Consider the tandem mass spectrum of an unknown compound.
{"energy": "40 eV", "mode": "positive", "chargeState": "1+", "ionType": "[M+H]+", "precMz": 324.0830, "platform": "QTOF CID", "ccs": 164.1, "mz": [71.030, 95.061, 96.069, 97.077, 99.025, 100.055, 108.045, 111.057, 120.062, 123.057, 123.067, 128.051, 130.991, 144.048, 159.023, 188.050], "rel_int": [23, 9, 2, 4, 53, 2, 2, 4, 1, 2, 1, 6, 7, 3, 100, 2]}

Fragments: 130.991 C3H3N2O2S+, 99.025 C5H4FO+, 97.077 C5H9N2+, 71.030 C4H4F+
Formula: C11H15F2N3O4S
Rdbe: 5
Smiles: CCn1cc(S(=O)(=O)N2CCC(F)(F)C(C(=O)O)C2)cn1
